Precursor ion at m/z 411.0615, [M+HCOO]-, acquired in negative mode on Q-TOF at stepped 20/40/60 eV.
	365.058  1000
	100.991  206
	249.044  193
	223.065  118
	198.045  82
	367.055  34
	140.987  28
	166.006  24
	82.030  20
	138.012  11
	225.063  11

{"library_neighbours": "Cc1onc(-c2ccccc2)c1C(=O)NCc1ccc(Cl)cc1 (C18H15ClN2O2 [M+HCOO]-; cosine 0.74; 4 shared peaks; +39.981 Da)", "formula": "C16H16Cl2N4O2", "fragments": "365.058 C16H15Cl2N4O2-; 249.044 C12H10ClN2O2-; 100.991 C3H2ClN2-", "neutral_losses": "CH2O2 (formic acid from the adduct) to 365.058", "smiles": "O=C(Cn1cc(Cl)cn1)N1CCN(Cc2ccc(Cl)cc2)C(=O)C1"}
